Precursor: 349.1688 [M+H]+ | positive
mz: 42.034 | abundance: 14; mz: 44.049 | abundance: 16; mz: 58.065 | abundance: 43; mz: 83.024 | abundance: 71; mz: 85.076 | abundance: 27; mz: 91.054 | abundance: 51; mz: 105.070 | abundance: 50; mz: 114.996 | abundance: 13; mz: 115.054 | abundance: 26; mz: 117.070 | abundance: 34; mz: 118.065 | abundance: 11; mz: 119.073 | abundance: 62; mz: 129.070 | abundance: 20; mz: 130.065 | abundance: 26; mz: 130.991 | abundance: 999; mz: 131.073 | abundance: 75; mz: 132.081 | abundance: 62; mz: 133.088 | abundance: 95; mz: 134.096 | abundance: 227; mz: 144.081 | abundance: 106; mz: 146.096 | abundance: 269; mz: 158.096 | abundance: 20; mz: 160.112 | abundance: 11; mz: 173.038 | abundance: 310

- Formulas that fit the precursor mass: C17H24N4O2S (-1.4 ppm), C9H26ClFN8OS (-2.2 ppm), C19H25ClN2O2 (+3.1 ppm); 27 CHNOPSFCl formulas within 5 ppm
- Which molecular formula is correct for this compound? C17H24N4O2S
- Major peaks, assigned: 173.038 C6H9N2O2S+, 146.096 C10H12N+, 144.081 C10H10N+, 134.096 C9H12N+, 133.088 C9H11N+, 131.073 C9H9N+, 130.991 C3H3N2O2S+, 119.073 C8H9N+
- Which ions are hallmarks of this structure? 91.054 = benzyl/tropylium
- Annotated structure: CC(C)n1cc(S(=O)(=O)N2CCN(C)CC2c2ccccc2)cn1
- Instrument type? Orbitrap ID-X
- Which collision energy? NCE 60%
